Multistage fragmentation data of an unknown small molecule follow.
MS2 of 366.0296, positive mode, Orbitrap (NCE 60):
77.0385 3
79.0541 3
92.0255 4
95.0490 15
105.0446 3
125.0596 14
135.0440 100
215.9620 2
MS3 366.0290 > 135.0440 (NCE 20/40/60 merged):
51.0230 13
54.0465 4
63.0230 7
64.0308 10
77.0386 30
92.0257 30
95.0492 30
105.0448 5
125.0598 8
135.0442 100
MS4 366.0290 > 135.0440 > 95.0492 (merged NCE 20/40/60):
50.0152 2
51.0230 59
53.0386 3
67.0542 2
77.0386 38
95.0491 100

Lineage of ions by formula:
C17H14Cl2NO4+ -(C9H7Cl2NO2)-> C8H7O2+ -(C2O)-> C6H7O+
Adduct	[M+H]+
Formula	C17H13Cl2NO4
Name	YK-4-279
Smiles	COc1ccc(C(=O)CC2(O)C(=O)Nc3c(Cl)ccc(Cl)c32)cc1
